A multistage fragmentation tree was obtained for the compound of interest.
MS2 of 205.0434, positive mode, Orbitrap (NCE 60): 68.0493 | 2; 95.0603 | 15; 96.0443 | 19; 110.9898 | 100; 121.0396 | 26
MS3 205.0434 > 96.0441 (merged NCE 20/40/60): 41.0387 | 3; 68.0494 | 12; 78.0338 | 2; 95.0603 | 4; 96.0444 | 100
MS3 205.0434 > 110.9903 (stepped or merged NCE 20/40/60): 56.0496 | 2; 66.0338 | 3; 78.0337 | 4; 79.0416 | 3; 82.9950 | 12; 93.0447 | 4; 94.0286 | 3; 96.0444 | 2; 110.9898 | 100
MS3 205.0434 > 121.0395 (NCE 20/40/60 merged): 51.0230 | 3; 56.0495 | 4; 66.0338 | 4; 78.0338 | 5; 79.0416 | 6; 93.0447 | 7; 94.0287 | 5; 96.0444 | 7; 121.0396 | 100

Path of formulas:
C10H9N2OS+ -(C5H6N2)-> C5H3OS+
C10H9N2OS+ -(C4H4S)-> C6H5N2O+
{"adduct": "[M+H]+", "formula": "C10H8N2OS", "class": "Organoheterocyclic compounds > Thiophenes > Thiophene carboxylic acids and derivatives", "smiles": "c1ncccc1NC(=O)c1cccs1"}
